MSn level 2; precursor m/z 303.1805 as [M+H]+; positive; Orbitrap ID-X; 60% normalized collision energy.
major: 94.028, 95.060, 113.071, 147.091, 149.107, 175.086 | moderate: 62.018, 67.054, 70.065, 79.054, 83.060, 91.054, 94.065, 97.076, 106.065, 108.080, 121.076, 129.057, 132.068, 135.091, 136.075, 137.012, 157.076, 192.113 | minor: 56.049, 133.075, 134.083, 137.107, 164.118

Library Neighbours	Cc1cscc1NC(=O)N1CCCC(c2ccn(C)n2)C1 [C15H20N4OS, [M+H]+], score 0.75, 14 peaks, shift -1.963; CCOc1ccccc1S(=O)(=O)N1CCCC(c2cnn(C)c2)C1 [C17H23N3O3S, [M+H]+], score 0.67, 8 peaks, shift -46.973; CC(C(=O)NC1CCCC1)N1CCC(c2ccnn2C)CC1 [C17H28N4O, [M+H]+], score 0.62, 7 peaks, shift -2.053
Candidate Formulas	C11H23ClN8 (-0.7 ppm), C15H26O6 (+0.9 ppm), C16H30OS2 (-1.9 ppm), C16H22N4O2 (-3.5 ppm); 9 CHNOPSFCl formulas within 5 ppm
Formula	C16H22N4O2
Fragments	192.113 C10H14N3O+; 175.086 C10H11N2O+; 149.107 C9H13N2+; 147.091 C9H11N2+; 113.071 C5H9N2O+; 95.060 C5H7N2+; 94.028 C5H4NO+; 67.054 C5H7+
Smiles	Cc1cc(C2CCCN(C(=O)NCCc3ccco3)C2)n[nH]1
